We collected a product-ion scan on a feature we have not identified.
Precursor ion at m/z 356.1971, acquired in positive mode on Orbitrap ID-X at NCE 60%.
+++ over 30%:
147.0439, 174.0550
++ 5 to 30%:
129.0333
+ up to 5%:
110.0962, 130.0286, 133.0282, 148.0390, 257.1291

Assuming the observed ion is [M+H]+, M is 356.1971 - 1.0073 = 355.1898 Da.
Got 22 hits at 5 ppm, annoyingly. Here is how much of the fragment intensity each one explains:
C20H25N3O3 +0.7 ppm, 100%
C13H25N9OS -1.3 ppm, 70%
C15H26ClN7O +3.1 ppm, 93%
C14H26N7O2P +3.6 ppm, 100%
C13H22FN9O2 +5.0 ppm, 100%
Equal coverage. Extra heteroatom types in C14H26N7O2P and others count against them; C20H25N3O3 stands (+0.7 ppm, RDBE 10).
Fragment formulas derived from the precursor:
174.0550 C10H8NO2+, loss of C10H18N2O
130.0286 C8H4NO+, loss of C12H22N2O2
129.0333 C9H5O+, loss of C11H21N3O2
Answer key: 2-(2-{2-oxo-[1,3'-bipiperidin]-1'-yl}ethyl)-2,3-dihydro-1H-isoindole-1,3-dione (C20H25N3O3); SMILES O=C1c2ccccc2C(=O)N1CCN1CCCC(N2CCCCC2=O)C1
